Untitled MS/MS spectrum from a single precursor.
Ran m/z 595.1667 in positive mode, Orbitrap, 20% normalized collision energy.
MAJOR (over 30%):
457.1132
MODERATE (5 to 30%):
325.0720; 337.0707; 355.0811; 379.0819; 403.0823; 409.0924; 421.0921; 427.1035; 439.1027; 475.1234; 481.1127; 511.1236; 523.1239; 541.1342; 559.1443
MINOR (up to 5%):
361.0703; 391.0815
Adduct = [M+H]+
Precursor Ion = C27H31O15+
Formula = C27H30O15
Rdbe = 13
Class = Phenylpropanoids and polyketides > Isoflavonoids > Isoflavonoid C-glycosides
Groups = phenol, alcohol, benzene ring
Smiles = O=c1c(-c2ccc(O)cc2)coc2c(C3OC(CO)C(O)C(O)C3O)c(O)c(C3OC(CO)C(O)C(O)C3O)c(O)c12
Name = Paniculatin
Main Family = Rutaceae
